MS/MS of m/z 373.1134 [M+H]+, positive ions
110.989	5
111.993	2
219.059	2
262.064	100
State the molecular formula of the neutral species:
C18H17FN4O2S
Peak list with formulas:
262.064 C12H12N3O2S+
From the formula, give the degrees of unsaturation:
12
Best-matching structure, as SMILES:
O=C(Nc1ccc(F)cc1)N1CCC(c2nnc(-c3ccco3)s2)CC1
Instrument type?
Orbitrap ID-X
Which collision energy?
20% (normalized)
